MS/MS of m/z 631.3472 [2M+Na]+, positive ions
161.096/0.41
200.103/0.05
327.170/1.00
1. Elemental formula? C17H24N2O3
2. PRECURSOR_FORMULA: C34H48N4NaO6+
3. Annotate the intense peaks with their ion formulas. 161.096 C11H13O+
4. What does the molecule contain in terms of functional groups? alcohol, methoxy, urea, benzene ring
5. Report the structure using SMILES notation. COc1ccc(C(NC(=O)NC2(CO)CCC2)C2CC2)cc1
6. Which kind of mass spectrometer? Bruker timsTOF Pro 2
7. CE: 60 eV
8. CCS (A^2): 251.8
